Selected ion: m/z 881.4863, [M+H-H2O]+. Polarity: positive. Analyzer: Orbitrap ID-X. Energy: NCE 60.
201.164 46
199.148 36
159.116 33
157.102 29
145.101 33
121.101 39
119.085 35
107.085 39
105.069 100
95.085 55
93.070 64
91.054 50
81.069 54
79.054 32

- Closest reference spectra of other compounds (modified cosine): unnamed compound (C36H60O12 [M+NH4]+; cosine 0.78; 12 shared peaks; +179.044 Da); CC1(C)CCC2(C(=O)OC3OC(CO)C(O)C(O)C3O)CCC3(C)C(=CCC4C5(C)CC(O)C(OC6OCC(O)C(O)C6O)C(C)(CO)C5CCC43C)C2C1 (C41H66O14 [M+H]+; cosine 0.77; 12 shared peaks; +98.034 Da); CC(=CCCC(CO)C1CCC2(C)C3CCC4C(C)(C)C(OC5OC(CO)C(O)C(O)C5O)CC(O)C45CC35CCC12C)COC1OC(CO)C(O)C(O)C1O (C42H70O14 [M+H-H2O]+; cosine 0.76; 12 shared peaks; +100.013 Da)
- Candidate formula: C46H74O17
- Calculated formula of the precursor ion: C46H73O16+
- Any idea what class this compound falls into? Steroids and steroid derivatives
- Report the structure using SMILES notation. CC(C)=CC1CC(O)(C2CCC3(C)C2CCC2C4(C=O)CCC(OC5OCC(O)C(OC6OCC(O)C(O)C6O)C5OC5OC(C)C(O)C(O)C5O)C(C)(C)C4CCC23C)C(O)O1
- What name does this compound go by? Gypenoside A
